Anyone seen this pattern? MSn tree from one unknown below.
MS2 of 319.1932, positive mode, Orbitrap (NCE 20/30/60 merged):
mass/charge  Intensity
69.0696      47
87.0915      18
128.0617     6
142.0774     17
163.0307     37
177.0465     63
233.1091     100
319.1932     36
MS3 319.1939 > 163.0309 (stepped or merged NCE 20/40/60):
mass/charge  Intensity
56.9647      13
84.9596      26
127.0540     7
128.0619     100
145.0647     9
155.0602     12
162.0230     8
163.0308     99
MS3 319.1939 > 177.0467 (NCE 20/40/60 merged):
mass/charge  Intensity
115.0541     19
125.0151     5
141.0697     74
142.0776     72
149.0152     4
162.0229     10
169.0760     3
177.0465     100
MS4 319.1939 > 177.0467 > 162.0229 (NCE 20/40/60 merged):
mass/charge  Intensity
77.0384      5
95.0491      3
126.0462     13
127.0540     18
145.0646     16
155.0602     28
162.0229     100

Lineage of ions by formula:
C19H28ClN2+ -(C9H20N2)-> C10H8Cl+
C19H28ClN2+ -(C8H18N2)-> C11H10Cl+ -(CH3)-> C10H7Cl+
Adduct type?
[M+H]+
What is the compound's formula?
C19H27ClN2
2D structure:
Clc1ccc(C2=C(CN3CCNCC3)CCC(C)(C)C2)cc1
